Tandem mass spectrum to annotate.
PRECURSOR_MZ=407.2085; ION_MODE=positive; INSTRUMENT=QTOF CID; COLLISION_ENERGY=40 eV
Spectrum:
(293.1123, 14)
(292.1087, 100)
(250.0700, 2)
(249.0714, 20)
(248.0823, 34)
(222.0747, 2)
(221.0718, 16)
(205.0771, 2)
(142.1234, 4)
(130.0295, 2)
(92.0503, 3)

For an [M+H]+ ion, the uncharged species has mass 407.2085 - 1.0073 = 406.2012 Da.
Tolerance 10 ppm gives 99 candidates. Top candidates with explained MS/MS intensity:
C10H25F3N10O4 0.0 ppm, 80%
C16H32ClN6O2P -0.2 ppm, 81%
C23H26N4O3 +1.8 ppm, 82%
C21H31N2O4P -2.3 ppm, 82%
Tie-break: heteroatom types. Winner C23H26N4O3 (+1.8 ppm, RDBE 13); runner-up C21H31N2O4P needs more element kinds.
Peak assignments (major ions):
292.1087 C17H14N3O2+, loss of C6H13NO
248.0823 C15H10N3O+, loss of C8H17NO2
221.0718 C14H9N2O+, loss of C9H18N2O2
142.1234 C8H16NO+, loss of C15H11N3O2
92.0503 C6H6N+, loss of C17H21N3O3
Annotation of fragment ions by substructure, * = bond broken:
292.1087 *CCNC(=O)c1nn(-c2ccccc2)c(=O)c2ccccc12
221.0718 *c1nn(-c2ccccc2)c(=O)c2ccccc12
142.1234 *CCN1CC(C)OC(C)C1
So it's CC1CN(CCNC(=O)c2nn(-c3ccccc3)c(=O)c3ccccc23)CC(C)O1, which fits C23H26N4O3.
